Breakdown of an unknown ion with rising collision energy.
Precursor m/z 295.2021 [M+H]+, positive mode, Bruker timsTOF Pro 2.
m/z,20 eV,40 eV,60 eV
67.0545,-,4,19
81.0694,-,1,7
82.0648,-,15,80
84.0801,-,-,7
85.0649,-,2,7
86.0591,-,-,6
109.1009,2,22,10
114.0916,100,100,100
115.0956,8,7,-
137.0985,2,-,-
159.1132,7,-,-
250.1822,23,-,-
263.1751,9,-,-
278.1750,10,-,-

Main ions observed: 278.1750 C16H24NO3+, 250.1822 C15H24NO2+, 114.0916 C6H12NO+, 109.1009 C8H13+, 82.0648 C5H8N+, 67.0545 C5H7+
Which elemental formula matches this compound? C16H26N2O3
Substance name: 2-(methoxymethyl)-1-[2-(4-methylcyclohexylidene)acetyl]pyrrolidine-2-carboxamide
Inferred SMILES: COCC1(C(N)=O)CCCN1C(=O)C=C1CCC(C)CC1
